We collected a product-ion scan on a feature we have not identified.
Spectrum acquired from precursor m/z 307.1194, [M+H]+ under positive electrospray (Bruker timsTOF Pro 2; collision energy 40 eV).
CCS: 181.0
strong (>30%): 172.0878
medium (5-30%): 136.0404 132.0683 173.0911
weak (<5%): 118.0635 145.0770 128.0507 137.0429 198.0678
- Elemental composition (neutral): C17H14N4O2
- Give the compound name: 6-methyl-2-oxo-N-[4-(pyrimidin-5-yl)phenyl]-1,2-dihydropyridine-3-carboxamide
- Structure, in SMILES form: c1cc(-c2cncnc2)ccc1NC(=O)c1ccc(C)[nH]c1=O
